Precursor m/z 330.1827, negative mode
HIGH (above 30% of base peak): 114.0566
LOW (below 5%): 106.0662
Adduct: [M-H]-
Candidate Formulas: C18H25N3O3 (+1.2 ppm), C16H22FN7 (-6.3 ppm), C14H21N9O (+9.3 ppm); 24 CHNOPSFCl formulas within 10 ppm
Formula: C18H25N3O3
Groups: carboxylic acid, amide, tertiary amine, aniline nitrogen, benzene ring, piperazine, pyrrolidine
Smiles: O=C(O)C1CCCN1C(=O)CCN1CCN(c2ccccc2)CC1
Name: 1-[3-(4-phenylpiperazin-1-yl)propanoyl]pyrrolidine-2-carboxylic acid
Instrument: Bruker timsTOF Pro 2
Collision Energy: 40 eV
Ccs: 187.7
